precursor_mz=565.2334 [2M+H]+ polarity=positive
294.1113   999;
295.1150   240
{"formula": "C14H19ClN2O2", "instrument": "Bruker timsTOF Pro 2", "collision_energy": "40 eV", "ccs": "238.8"}
